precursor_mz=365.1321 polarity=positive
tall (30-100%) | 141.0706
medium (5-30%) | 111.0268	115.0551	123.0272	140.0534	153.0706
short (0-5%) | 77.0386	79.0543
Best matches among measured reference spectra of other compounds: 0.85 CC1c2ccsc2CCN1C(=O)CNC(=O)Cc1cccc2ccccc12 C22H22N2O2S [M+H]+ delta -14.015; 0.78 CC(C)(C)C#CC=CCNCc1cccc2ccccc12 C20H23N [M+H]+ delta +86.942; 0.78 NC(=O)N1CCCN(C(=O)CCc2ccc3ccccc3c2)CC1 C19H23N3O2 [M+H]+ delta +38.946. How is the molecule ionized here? [M+H]+. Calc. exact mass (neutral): 364.1245. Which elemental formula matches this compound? C21H20N2O2S. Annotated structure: O=C(Cc1cccc2ccccc12)NCC(=O)N1CCc2sccc2C1. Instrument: Bruker timsTOF Pro 2. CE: 60 eV. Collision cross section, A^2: 188.2.
